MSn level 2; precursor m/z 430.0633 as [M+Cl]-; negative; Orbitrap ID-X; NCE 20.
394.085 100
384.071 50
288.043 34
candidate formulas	C20H17N3O4S (-0.2 ppm), C18H19FNO6P (+1.3 ppm), C17H15F6NO3 (-4.3 ppm); 90 CHNOPSFCl formulas within 5 ppm
formula	C20H17N3O4S
class	Organoheterocyclic compounds > Diazanaphthalenes > Benzodiazines
smiles	Cn1c(COc2ccc(CC3SC(=O)NC3=O)cc2)nc2ccccc2c1=O
name	Balaglitazone
